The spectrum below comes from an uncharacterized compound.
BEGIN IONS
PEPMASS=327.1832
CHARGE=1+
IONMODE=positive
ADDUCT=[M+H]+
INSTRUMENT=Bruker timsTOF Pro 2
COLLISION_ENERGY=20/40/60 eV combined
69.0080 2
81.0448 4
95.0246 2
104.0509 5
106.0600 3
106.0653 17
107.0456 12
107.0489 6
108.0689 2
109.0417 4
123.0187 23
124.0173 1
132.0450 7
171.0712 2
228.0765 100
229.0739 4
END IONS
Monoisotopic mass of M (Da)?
326.1743
Molecular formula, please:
C18H22N4O2
What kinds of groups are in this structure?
amide, tertiary amine, benzene ring, piperidine
Give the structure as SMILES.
C(=O)(Nc1ccc(CN2CCC(C)CC2)cc1)c1ccc(=O)[nH]n1
